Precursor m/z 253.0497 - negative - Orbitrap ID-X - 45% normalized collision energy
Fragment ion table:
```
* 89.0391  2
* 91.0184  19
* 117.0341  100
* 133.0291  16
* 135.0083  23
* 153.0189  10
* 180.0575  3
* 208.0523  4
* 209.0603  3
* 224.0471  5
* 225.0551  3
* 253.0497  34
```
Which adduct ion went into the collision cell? [M-H]-
Empirical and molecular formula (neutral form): C15H10O4
Anyone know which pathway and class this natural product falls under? Shikimates and Phenylpropanoids / Flavonoids / Flavones
Deduced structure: O=c1cc(-c2ccc(O)cc2)oc2cc(O)ccc12
What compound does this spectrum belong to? 7,4'-Dihydroxyflavone
